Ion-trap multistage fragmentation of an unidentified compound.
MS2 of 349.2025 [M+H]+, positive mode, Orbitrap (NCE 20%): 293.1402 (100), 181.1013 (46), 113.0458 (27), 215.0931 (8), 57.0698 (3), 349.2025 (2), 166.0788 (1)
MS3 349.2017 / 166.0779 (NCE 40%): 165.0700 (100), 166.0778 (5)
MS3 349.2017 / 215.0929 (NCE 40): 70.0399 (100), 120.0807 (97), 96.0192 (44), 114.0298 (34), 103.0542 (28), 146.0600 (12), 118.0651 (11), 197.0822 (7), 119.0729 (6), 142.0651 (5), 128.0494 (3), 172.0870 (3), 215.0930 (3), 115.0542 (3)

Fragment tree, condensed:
C21H25N4O+, minus C8H15N4O gives C13H10+
C21H25N4O+, minus C10H14 gives C11H11N4O+
Which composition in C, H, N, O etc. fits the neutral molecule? C21H24N4O. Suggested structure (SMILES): CC(C)(C)n1cnc(C(=O)NCC(c2ccccc2)c2ccccc2)n1.
